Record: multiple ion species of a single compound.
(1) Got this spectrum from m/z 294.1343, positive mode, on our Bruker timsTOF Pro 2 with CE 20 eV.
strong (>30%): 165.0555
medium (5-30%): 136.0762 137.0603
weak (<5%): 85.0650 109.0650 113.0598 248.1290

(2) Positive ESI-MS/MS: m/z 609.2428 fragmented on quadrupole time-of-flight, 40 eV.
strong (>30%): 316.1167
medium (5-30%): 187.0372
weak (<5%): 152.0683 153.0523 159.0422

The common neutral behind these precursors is 293.1270 from 294.1343 as [M+H]+, 293.1268 from 609.2428 as [2M+Na]+.
1. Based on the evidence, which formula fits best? C15H19NO5
2. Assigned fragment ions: from the [M+H]+ precursor, 248.1290 C14H18NO3+, 165.0555 C9H9O3+, 137.0603 C8H9O2+, 136.0762 C8H10NO+, 113.0598 C6H9O2+
3. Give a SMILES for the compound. COc1ccc(C(NC(=O)C2CCCOC2)C(=O)O)cc1
4. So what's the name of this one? 2-(4-methoxyphenyl)-2-[(oxan-3-yl)formamido]acetic acid
